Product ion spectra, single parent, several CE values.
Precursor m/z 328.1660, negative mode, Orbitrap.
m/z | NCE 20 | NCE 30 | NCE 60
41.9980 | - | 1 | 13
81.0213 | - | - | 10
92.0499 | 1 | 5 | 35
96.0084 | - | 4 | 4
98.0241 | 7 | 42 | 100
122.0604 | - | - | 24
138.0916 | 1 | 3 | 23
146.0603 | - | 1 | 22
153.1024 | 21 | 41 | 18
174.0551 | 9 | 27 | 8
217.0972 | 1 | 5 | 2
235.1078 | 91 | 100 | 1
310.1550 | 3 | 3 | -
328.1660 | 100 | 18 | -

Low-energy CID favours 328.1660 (C18H22N3O3-), whereas high-energy CID favours 98.0241 (C4H4NO2-).
ADDUCT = [M-H]-
FORMULA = C18H23N3O3
SMILES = CC1(C)CC(=O)CC(=NNC(=O)CCC(=O)Nc2ccccc2)C1
